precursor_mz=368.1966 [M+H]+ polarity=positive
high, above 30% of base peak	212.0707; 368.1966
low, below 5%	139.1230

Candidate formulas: C13H26F5N3O3 (-0.3 ppm), C21H25N3O3 (-0.7 ppm), C14H25N9OS (-2.6 ppm), C16H28F3N3OS (-3.3 ppm); 22 CHNOPSFCl formulas within 5 ppm
Empirical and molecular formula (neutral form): C21H25N3O3
Give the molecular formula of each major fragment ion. 212.0707 C13H10NO2+
Compound: N-{1-[4-methoxy-3-(pyridin-2-yl)benzoyl]piperidin-4-yl}-N-methylacetamide
Identify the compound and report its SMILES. COc1ccc(C(=O)N2CCC(N(C)C(C)=O)CC2)cc1-c1ccccn1
MS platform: Orbitrap ID-X
CE: NCE 20%
